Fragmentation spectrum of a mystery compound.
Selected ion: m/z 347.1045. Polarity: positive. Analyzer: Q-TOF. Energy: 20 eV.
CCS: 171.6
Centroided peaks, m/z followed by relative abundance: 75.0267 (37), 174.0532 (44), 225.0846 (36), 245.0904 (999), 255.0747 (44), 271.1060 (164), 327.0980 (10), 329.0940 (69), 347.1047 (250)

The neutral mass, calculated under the [M+H]+ assumption, is 347.1045 - 1.0073 = 346.0972 Da.
Of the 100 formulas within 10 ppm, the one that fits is C15H17F3N2O2S (+2.7 ppm, RDBE 7).
Annotated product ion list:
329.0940 C15H16F3N2OS+, loss of water (H2O)
271.1060 C13H14F3N2O+, loss of C2H4OS
255.0747 C12H10F3N2O+, loss of C3H8OS
245.0904 C11H12F3N2O+, loss of C4H6OS
174.0532 C8H7F3N+, loss of C7H11NO2S
75.0267 C3H7S+, loss of C12H11F3N2O2
Structural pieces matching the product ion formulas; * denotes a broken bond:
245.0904 *NC1CCN(c2ccccc2C(F)(F)F)C1=O
174.0532 *CN(*)c1ccccc1C(F)(F)F
75.0267 *C(C)SC
The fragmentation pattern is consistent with CSC(C)C(=O)NC1CCN(c2ccccc2C(F)(F)F)C1=O, formula C15H17F3N2O2S.
